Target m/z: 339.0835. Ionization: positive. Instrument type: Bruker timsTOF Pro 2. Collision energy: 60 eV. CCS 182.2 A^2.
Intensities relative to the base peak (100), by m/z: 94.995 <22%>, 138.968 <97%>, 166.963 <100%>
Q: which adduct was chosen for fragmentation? [M+H]+
How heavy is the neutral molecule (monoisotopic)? 338.0759
Possible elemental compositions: C15H10N6O4 (-0.4 ppm), C10H21F2O6PS (-0.7 ppm), C15H18N2O3S2 (+1.0 ppm), C11H19Cl2F3N2O2 (-4.0 ppm); 108 CHNOPSFCl formulas within 10 ppm
Q: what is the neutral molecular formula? C15H18N2O3S2
Main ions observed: 166.963 C7H3OS2+, 138.968 C6H3S2+
Which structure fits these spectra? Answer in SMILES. O=C(O)CCCN1CCN(C(=O)c2cc3sccc3s2)CC1
